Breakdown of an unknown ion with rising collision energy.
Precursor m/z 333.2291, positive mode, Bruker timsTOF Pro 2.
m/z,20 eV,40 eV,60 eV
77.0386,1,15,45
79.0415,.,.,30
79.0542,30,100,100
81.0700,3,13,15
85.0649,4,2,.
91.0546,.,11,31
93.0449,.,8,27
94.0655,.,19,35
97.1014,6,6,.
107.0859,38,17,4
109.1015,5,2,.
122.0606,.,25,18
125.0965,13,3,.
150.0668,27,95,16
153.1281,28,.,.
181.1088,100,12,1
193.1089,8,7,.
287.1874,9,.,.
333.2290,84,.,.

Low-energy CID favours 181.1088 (C8H13N4O+), whereas high-energy CID favours 79.0542 (C6H7+).
1. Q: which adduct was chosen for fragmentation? [M+H]+
2. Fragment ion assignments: 181.1088 C8H13N4O+, 153.1281 C10H17O+, 150.0668 C7H8N3O+, 125.0965 C8H13O+, 122.0606 C7H8NO+, 107.0859 C8H11+, 94.0655 C6H8N+, 93.0449 C5H5N2+
3. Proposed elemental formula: C18H28N4O2
4. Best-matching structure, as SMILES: CCOC1CC(N(C)C(=O)c2ccc(N(C)C)nn2)C12CCCC2
